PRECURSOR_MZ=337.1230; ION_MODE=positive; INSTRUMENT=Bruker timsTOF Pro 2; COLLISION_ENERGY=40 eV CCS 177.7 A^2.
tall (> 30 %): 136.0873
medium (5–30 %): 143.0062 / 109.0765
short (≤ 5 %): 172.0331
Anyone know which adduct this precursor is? [M+H]+. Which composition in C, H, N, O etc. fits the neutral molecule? C16H18ClFN4O. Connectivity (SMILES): O=C(C1NCCc2c1cnn2C)N(C)Cc1ccc(F)cc1Cl.
